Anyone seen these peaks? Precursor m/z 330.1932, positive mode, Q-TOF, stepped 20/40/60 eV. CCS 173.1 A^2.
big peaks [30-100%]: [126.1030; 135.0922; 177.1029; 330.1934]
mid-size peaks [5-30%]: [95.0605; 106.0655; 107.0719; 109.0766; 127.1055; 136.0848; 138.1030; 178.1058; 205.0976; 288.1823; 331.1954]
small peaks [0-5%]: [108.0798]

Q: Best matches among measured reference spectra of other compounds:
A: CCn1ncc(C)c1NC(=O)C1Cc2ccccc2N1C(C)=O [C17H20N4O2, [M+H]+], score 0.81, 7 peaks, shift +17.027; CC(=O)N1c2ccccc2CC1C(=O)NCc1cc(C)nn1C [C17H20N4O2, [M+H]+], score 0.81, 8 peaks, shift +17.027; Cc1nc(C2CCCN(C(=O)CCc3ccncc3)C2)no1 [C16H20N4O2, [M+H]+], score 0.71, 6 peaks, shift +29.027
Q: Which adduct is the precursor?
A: [M+H]+
Q: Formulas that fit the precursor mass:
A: C9H25ClFN9O (+1.4 ppm), C17H23N5O2 (+2.3 ppm), C17H31NOS2 (+3.7 ppm), C16H27NO6 (+6.3 ppm), C13H29ClFN3O3 (-6.8 ppm); 27 CHNOPSFCl formulas within 10 ppm
Q: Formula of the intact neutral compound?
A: C17H23N5O2
Q: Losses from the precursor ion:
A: C2H2O (ketene) to 288.1823
Q: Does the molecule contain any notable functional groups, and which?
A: amide; aniline nitrogen; benzene ring; pyrazole
Q: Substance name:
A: 2-[(5-acetamido-2-methylphenyl)amino]-N-(1,3,5-trimethyl-1H-pyrazol-4-yl)acetamide
Q: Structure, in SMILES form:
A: CC(=O)Nc1ccc(C)c(NCC(=O)Nc2c(C)nn(C)c2C)c1
